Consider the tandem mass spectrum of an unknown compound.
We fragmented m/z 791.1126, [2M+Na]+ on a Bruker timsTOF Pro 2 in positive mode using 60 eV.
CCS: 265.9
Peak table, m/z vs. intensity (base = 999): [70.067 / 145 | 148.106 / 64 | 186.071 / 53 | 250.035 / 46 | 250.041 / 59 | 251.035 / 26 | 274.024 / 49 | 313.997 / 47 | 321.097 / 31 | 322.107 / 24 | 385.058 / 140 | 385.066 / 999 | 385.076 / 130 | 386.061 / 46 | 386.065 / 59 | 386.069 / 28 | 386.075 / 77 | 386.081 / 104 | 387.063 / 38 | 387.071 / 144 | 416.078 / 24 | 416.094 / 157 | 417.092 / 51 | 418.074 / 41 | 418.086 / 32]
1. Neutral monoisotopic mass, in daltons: 384.0614
2. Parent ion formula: C32H34F2N4NaO8S4+
3. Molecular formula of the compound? C16H17FN2O4S2
4. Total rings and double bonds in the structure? 9
5. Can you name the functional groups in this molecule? aniline nitrogen; sulfonamide; benzene ring; pyrrolidine; aryl fluoride
6. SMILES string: c1c(F)cccc1NS(=O)(=O)c1ccc(S(=O)(=O)N2CCCC2)cc1
7. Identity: N-(3-fluorophenyl)-4-(pyrrolidine-1-sulfonyl)benzene-1-sulfonamide
